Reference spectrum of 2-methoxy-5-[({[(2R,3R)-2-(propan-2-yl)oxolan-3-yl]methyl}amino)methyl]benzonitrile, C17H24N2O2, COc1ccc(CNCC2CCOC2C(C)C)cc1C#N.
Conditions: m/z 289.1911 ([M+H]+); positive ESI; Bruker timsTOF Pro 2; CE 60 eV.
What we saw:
m/z: 65.039 | int: 0.10 | ann: C5H5+; m/z: 76.031 | int: 0.04 | ann: C6H4+; m/z: 77.039 | int: 0.26 | ann: C6H5+; m/z: 89.039 | int: 0.02 | ann: C7H5+; m/z: 90.047 | int: 0.03 | ann: C7H6+; m/z: 91.055 | int: 1.00 | ann: C7H7+; m/z: 103.042 | int: 0.15 | ann: C7H5N+; m/z: 105.034 | int: 0.04 | ann: C7H5O+; m/z: 117.058 | int: 0.12 | ann: C8H7N+; m/z: 118.066 | int: 0.08 | ann: C8H8N+; m/z: 119.050 | int: 0.09 | ann: C8H7O+; m/z: 146.061 | int: 0.19 | ann: C9H8NO+
CCS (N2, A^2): 175.9
